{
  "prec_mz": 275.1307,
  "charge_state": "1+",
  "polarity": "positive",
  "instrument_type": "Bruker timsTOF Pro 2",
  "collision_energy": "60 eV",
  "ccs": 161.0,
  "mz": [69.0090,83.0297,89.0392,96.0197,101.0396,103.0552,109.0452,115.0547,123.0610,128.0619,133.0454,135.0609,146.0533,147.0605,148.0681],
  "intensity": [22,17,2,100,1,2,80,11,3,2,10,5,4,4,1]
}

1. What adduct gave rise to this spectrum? [M+H]+
2. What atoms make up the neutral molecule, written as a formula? C14H15FN4O
3. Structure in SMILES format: O=C(c1nc[nH]n1)N1CCC(Cc2ccc(F)cc2)C1
